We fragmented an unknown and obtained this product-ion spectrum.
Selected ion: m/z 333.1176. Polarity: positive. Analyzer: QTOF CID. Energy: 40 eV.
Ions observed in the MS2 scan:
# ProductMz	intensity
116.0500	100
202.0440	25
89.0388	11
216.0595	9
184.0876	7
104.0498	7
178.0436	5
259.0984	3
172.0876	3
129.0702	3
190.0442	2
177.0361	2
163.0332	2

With [M+H]+ as the ion type, we get M = 333.1176 - 1.0073 = 332.1103.
Mass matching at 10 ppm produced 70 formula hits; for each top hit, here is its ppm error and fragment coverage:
C16H17FN4OS -1.2 ppm, 98%
C13H15F3N4O3 +2.1 ppm, 95%
C19H16N4S +2.3 ppm, 100%
C11H12N10O3 +2.8 ppm, 98%
C9H14F2N10S +3.5 ppm, 100%
Fragments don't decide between C19H16N4S and C9H14F2N10S here. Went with C19H16N4S (+2.3 ppm, RDBE 14).
Explaining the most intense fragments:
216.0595 C11H10N3S+, loss of C8H7N
202.0440 C10H8N3S+, loss of C9H9N
184.0876 C11H10N3+, loss of C8H7NS
178.0436 C8H8N3S+, loss of C11H9N
116.0500 C8H6N+, loss of C11H11N3S
104.0498 C7H6N+, loss of C12H11N3S
89.0388 C7H5+, loss of C12H12N4S
Portions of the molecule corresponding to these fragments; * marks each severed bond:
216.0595 *Sc1nnc(-c2ccccc2)n1CC=C
202.0440 *CSc1nnc(-c2ccccc2)n1C*
184.0876 *c1nnc(-c2ccccc2)n1CC=C
178.0436 *Sc1nnc(-c2ccccc2)n1*
This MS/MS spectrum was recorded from n1nc(-c2ccccc2)n(CC=C)c1SCc1ccc(C#N)cc1, which has the formula C19H16N4S.
